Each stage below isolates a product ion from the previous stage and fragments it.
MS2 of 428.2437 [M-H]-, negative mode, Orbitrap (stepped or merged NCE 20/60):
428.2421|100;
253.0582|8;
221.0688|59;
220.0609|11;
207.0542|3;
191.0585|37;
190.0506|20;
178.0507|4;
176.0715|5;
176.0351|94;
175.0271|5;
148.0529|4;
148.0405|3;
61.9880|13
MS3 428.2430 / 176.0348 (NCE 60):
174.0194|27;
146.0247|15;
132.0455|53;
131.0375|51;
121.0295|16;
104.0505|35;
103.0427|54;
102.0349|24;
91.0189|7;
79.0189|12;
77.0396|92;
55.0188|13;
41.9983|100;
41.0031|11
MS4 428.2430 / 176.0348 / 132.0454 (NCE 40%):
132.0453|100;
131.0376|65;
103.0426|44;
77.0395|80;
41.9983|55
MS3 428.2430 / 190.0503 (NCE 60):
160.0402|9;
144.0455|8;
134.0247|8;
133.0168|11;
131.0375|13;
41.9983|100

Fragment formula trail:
C25H34NO5-, minus C16H28O2 gives C9H6NO3-, minus CO2 gives C8H6NO-
C25H34NO5-, minus C15H26O2 gives C10H8NO3-
Formula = C25H35NO5
Smiles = CC1CCC2C(C)(C)C(O)CCC2(C)C12Cc1c(O)cc3c(c1O2)CN(CCO)C3=O
Name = Stachybotramide
